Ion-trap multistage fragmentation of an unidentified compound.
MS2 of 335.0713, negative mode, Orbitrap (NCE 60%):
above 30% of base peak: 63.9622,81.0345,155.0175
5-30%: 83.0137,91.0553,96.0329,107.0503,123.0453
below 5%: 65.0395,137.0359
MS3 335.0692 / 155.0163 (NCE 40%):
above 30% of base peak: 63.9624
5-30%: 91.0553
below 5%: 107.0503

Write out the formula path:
C15H15N2O5S-, minus C8H8N2O3 gives C7H7O2S-
Question: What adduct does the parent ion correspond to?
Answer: [M-H]-
Question: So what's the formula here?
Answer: C15H16N2O5S
Question: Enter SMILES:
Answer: CC(=O)c1c(NNS(=O)(=O)c2ccc(C)cc2)oc(C)cc1=O
Question: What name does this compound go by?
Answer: N'-(3-acetyl-4-hydroxy-6-methyl-2H-pyran-2-ylidene)-4-methylbenzenesulfonohydrazide
